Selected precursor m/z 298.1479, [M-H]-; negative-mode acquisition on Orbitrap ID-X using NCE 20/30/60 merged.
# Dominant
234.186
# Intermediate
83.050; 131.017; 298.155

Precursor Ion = C15H24NO3S-
Formula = C15H25NO3S
Rdbe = 4
Smiles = CCC(NC(=O)CC1C=CS(=O)(=O)C1)C1CCCCC1
